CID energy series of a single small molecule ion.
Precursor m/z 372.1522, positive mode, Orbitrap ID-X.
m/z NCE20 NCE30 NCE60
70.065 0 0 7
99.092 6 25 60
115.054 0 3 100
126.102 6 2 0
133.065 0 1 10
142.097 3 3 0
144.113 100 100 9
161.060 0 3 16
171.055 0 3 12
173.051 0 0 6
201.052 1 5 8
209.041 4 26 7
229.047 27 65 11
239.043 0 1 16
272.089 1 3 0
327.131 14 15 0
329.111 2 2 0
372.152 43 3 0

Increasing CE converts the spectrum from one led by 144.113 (C6H14N3O+) to one led by 115.054 (C9H7+).
ADDUCT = [M+H]+
FRAGMENTS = 327.131 C16H18F3N2O2+, 229.047 C11H8F3O2+, 209.041 C11H7F2O2+, 161.060 C10H9O2+, 144.113 C6H14N3O+, 115.054 C9H7+, 99.092 C5H11N2+
FORMULA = C17H20F3N3O3
SMILES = NC(=O)CN1CCN(C(=O)C2CC2c2ccc(OC(F)(F)F)cc2)CC1
NAME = 2-{4-[(1R,2R)-2-[4-(trifluoromethoxy)phenyl]cyclopropanecarbonyl]piperazin-1-yl}acetamide
